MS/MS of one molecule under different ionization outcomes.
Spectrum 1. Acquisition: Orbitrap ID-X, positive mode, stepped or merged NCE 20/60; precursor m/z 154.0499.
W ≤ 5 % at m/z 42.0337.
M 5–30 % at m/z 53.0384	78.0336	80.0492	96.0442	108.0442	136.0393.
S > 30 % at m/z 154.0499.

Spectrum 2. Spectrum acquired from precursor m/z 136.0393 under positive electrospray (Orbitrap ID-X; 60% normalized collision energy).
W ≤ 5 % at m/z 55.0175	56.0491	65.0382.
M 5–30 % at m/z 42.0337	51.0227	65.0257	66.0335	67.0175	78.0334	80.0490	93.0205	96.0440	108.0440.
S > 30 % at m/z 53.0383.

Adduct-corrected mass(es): 153.0426 from 154.0499 as [M+H]+; 153.0426 from 136.0393 as [M+H-H2O]+.
formula: C7H7NO3
fragments: from the [M+H]+ precursor, 136.0393 C7H6NO2+, 108.0442 C6H6NO+, 96.0442 C5H6NO+, 80.0492 C5H6N+, 78.0336 C5H4N+
smiles: Cn1cccc(C(=O)O)c1=O
